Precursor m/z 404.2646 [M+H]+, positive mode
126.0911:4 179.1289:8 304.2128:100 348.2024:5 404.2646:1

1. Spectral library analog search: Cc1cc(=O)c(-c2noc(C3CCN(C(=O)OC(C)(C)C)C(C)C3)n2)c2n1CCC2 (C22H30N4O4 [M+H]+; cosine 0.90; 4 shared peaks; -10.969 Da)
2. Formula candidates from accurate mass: C15H34N9O2P (0.0 ppm), C21H33N5O3 (-2.5 ppm), C13H34FN7O6 (+4.6 ppm); 16 CHNOPSFCl formulas within 5 ppm
3. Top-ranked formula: C21H33N5O3
4. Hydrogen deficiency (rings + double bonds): 8
5. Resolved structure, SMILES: N1(C(=O)OC(C)(C)C)CCC(CC(=O)N2C3CCC2CC(n2cncn2)C3)CC1
6. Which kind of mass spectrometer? Orbitrap ID-X
7. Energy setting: NCE 15%
